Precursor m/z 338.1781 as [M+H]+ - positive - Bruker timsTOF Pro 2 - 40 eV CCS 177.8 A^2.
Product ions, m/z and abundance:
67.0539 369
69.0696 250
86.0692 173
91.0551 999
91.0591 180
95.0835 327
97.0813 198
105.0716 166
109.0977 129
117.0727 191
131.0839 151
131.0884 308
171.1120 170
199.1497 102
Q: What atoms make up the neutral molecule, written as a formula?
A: C18H27NO3S
Q: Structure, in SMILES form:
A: O=S(=O)(NCC1CCC(c2ccccc2)CC1)C1CCOCC1
